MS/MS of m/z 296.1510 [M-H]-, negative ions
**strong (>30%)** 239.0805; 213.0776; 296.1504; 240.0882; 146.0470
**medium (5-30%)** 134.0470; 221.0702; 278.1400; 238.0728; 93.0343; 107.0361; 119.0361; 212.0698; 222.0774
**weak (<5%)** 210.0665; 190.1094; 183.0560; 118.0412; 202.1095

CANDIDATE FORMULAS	C16H27NS2 (-0.7 ppm), C15H23NO5 (+2.2 ppm), C16H19N5O (-2.3 ppm), C13H25F2NO2S (+2.9 ppm), C8H21ClFN9 (-3.3 ppm); 9 CHNOPSFCl formulas within 5 ppm
FORMULA	C16H19N5O
GROUPS	phenol; benzene ring; pyrazole; pyrimidine
NAME	2OH-BNPP1
SMILES	CC(C)(C)n1nc(Cc2ccccc2O)c2c(N)ncnc21
INSTRUMENT	Orbitrap ID-X
COLLISION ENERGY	45% (normalized)
